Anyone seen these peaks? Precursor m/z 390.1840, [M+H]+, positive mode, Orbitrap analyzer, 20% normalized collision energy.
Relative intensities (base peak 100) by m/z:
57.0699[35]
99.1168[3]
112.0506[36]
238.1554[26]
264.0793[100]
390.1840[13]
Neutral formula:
C17H25F2N3O5
Can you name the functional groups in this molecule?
amide; alcohol; pyrimidine
Assigned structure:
CCCC(CCC)C(=O)Nc1ccn(C2OC(CO)C(O)C2(F)F)c(=O)n1
